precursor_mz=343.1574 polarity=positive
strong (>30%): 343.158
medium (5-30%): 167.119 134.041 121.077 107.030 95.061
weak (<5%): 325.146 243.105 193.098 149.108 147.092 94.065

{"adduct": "[M+H]+", "formula": "C18H19FN4O2", "fragments": "134.041 C8H5FN+; 121.077 C7H9N2+; 107.030 C7H4F+", "groups": "amide, nitrile, benzene ring, pyrazole, aryl fluoride", "smiles": "Cn1cc(C2OCCCC2C(=O)NCc2ccc(C#N)c(F)c2)cn1", "instrument": "Bruker timsTOF Pro 2", "collision_energy": "20/40/60 eV combined", "ccs": "172.4"}
